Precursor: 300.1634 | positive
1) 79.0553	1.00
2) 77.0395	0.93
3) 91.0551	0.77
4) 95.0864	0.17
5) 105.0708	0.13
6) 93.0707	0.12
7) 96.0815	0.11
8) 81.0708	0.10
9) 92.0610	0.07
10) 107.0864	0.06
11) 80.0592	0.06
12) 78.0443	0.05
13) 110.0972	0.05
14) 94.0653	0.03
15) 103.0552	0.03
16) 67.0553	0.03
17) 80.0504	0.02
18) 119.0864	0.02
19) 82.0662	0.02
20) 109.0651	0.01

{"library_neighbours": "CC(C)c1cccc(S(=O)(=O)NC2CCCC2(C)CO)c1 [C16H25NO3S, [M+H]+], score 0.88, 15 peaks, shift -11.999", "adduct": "[M+H]+", "formula": "C15H25NO3S", "smiles": "CC1=C(C)CN(S(=O)(=O)CC2CCC3(CCC3)O2)CC1", "instrument": "Bruker timsTOF Pro 2", "collision_energy": "60 eV", "ccs": "163.9"}
